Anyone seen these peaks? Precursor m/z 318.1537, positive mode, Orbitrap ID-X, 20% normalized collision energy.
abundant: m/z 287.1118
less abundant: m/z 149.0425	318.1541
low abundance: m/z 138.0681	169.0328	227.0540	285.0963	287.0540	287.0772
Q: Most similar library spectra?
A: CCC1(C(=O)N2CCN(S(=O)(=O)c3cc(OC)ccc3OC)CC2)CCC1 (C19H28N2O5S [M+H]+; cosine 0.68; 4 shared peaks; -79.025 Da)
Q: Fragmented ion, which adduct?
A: [M+H]+
Q: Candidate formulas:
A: C10H19F4N5O2 (-3.4 ppm), C18H23NO2S (+4.6 ppm), C10H20ClN9O (-4.8 ppm); 18 CHNOPSFCl formulas within 5 ppm
Q: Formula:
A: C18H23NO2S
Q: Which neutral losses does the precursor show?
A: CH5N (methylamine) to 287.1118
Q: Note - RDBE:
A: 8
Q: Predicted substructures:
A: methoxy, secondary amine, benzene ring
Q: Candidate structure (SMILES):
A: CNC(C)Cc1ccccc1Sc1ccc(OC)c(OC)c1
Q: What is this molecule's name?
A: N-(2-{2-[(3,4-dimethoxyphenyl)sulfanyl]phenyl}-1-methylethyl)-N-methylamine
